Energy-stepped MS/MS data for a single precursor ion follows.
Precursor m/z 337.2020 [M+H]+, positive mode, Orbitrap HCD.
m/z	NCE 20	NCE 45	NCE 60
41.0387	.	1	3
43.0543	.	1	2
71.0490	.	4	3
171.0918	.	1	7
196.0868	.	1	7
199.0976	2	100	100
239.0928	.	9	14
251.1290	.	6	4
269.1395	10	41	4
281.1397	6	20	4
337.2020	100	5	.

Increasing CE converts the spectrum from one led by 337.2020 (C20H25N4O+) to one led by 199.0976 (C11H11N4+).
- What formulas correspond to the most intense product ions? 281.1397 C16H17N4O+, 269.1395 C15H17N4O+, 239.0928 C13H11N4O+, 199.0976 C11H11N4+
- Formula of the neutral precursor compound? C20H24N4O
- Chemical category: Organoheterocyclic compounds > Quinolines and derivatives > Aminoquinolines and derivatives
- Structure, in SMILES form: CCCc1nc(-c2cc3ccc(C)cc3nc2NC2CCCC2)no1
